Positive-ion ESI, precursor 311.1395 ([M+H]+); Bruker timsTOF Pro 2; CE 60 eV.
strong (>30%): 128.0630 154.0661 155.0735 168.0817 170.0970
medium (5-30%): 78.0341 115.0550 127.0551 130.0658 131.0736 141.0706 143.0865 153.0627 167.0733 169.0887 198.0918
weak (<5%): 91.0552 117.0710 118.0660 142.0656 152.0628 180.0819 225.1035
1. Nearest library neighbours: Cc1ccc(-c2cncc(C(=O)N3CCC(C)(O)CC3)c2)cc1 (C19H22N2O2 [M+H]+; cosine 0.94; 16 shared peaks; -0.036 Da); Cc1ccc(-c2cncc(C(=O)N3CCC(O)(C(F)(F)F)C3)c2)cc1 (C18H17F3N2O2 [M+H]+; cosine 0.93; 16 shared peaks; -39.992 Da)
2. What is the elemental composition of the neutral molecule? C18H18N2O3
3. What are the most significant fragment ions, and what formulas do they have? 198.0918 C13H12NO+; 170.0970 C12H12N+; 169.0887 C12H11N+; 168.0817 C12H10N+; 167.0733 C12H9N+; 155.0735 C11H9N+; 154.0661 C11H8N+; 78.0341 C5H4N+
4. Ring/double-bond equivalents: 11
5. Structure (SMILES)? Cc1ccc(-c2cncc(C(=O)N3CCC(C(=O)O)C3)c2)cc1
